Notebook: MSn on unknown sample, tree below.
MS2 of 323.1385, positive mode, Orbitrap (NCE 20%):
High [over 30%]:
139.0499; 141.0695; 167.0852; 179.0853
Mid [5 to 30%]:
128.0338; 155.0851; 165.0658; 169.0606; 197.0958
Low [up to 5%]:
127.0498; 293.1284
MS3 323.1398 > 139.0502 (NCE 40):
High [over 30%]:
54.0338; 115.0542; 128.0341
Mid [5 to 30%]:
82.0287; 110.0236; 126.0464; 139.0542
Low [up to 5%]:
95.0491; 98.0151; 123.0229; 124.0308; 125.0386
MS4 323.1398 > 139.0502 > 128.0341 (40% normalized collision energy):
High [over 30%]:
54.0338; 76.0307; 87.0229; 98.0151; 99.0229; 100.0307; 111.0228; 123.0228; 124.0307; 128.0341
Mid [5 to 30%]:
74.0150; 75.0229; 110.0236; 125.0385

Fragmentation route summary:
C19H19N2O3+ -(C13H12O)-> C6H7N2O2+
- Which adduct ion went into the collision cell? [M+H]+
- Neutral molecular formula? C19H18N2O3
- Can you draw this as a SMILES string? c1cccc2cccc(COC3CN(C(=O)c4coc(C)n4)C3)c12
